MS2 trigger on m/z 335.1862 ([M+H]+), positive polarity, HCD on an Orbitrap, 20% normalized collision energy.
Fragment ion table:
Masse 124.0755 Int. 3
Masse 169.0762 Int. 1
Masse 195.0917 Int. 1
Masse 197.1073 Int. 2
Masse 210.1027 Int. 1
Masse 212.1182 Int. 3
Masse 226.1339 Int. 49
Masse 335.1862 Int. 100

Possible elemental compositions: C20H22N4O (-1.3 ppm), C15H22F4N4 (+2.6 ppm), C17H23FN4O2 (-4.7 ppm); 15 CHNOPSFCl formulas within 5 ppm. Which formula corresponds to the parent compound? C20H22N4O. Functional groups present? tertiary amine, pyridine, piperidine. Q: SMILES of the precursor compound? c1cnc2nc(C3CCN(Cc4cc(C5CC5)on4)CC3)ccc2c1. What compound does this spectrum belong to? 2-{1-[(5-cyclopropyl-1,2-oxazol-3-yl)methyl]piperidin-4-yl}-1,8-naphthyridine.
